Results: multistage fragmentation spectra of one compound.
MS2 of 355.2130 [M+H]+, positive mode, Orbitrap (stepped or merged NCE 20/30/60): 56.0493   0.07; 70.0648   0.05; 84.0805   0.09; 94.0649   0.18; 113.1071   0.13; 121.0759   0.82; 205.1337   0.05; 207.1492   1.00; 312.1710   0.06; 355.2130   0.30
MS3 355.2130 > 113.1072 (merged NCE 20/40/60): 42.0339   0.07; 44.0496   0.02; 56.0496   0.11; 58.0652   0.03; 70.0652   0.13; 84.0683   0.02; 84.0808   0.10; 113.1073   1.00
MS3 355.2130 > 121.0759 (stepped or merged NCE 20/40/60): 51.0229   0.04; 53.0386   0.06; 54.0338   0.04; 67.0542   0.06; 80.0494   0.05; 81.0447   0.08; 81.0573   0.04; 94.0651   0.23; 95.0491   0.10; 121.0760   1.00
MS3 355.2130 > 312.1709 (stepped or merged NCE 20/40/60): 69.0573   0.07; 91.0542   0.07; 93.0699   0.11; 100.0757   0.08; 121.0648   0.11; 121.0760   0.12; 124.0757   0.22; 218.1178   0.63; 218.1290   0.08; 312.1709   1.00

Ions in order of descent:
C20H27N4O2+ -(C14H14N2O2)-> C6H13N2+
C20H27N4O2+ -(C13H18N2O2)-> C7H9N2+
C20H27N4O2+ -(C2H5N)-> C18H22N3O2+
Deduce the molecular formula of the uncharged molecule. C20H26N4O2. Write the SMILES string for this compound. O=C(C1CCc2[nH]ncc2C1)N1CCN(CCOc2ccccc2)CC1.
